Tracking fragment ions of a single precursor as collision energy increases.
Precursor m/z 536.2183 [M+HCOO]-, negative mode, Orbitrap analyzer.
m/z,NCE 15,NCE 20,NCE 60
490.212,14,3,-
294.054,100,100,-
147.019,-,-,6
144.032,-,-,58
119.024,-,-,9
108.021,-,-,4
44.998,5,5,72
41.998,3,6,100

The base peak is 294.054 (C12H12N3O4S-) when the collision energy is low and 41.998 (CNO-) when it is high.
Assign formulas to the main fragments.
490.212 C23H32N5O5S-; 294.054 C12H12N3O4S-; 41.998 CNO-
Based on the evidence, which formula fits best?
C23H33N5O5S
Suggested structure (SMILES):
CC(CCNC(=O)c1nnc(-c2ccc(S(=O)(=O)N3CCOCC3)cc2)o1)N1CCCCCC1
Annotated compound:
N-[3-(AZEPAN-1-YL)BUTYL]-5-[4-(MORPHOLINE-4-SULFONYL)PHENYL]-1,3,4-OXADIAZOLE-2-CARBOXAMIDE
